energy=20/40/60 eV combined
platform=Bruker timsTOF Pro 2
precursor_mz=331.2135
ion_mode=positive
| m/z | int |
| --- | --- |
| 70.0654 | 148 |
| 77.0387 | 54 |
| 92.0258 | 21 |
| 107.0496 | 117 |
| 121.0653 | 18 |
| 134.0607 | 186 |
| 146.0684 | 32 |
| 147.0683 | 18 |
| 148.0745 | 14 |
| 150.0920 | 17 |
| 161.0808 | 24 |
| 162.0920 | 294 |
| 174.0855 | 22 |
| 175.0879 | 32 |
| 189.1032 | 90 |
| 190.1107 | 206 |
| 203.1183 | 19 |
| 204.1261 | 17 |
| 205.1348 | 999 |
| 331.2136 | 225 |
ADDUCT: [M+H]+
FORMULA: C18H26N4O2
NAME: 1-(3-methoxyphenyl)-4-{[5-(2-methylpropyl)-1,2,4-oxadiazol-3-yl]methyl}piperazine
SMILES: COc1cccc(N2CCN(Cc3noc(CC(C)C)n3)CC2)c1
